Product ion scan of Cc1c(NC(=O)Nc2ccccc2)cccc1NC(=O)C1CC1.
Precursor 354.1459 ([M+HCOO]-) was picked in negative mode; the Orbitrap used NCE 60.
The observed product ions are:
{44.9976, 68}; {92.0499, 524}; {121.0764, 233}; {147.0555, 337}; {171.0918, 617}; {189.1023, 999}; {197.0710, 133}; {215.0815, 365}
